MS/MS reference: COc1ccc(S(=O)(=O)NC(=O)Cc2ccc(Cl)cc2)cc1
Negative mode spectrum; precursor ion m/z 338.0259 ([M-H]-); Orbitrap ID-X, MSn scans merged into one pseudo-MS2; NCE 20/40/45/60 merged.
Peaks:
strong (>30%): 338.0255 [C15H13ClNO4S-] 186.0228 [C7H8NO3S-] 107.0377 118.0299
medium (5-30%): 170.9994 [C6H5NO3S-] 125.0158 [C7H6Cl-] 41.9982 [CNO-] 90.0350 197.9862 [C7H4NO4S-] 63.9624 [O2S-] 108.0214 134.0247 78.9734 [HNO2S-]
